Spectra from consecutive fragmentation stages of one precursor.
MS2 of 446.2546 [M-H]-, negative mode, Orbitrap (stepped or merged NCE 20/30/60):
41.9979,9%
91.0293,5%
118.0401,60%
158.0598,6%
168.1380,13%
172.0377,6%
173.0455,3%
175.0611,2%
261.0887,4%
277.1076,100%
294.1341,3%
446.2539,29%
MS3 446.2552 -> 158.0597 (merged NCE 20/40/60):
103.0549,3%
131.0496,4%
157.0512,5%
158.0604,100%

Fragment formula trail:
C26H32N5O2- -(C18H26NO2)-> C8H6N4-
Question: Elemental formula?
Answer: C26H33N5O2
Question: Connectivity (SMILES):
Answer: c1cccc(CC(NC(=O)C2CCC(C(C)C)CC2)C(=O)NCc2nnc3ccccn23)c1
